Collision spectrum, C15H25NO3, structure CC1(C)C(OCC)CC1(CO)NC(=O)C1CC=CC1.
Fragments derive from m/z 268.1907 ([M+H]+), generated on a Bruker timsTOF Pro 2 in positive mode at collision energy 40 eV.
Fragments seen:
S (> 30 %): [110.0970; 93.0704]
M (5–30 %): [95.0736; 111.0811; 77.0396; 67.0551; 91.0549; 128.1079]
